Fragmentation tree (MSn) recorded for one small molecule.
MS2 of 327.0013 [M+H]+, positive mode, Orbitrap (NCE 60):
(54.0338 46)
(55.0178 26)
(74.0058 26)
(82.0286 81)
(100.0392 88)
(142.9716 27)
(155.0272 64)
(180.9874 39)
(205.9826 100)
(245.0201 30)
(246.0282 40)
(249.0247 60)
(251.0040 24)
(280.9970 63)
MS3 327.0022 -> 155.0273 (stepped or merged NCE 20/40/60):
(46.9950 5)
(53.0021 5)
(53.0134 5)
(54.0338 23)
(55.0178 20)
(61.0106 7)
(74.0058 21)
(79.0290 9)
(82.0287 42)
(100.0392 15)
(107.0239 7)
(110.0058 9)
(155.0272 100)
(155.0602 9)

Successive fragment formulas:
C13H12ClN2O2S2+ -(C7H5ClOS)-> C6H7N2OS+
Best-fit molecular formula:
C13H11ClN2O2S2
Tentative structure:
CSc1ncc(CC(=O)O)c(Sc2ccc(Cl)cc2)n1
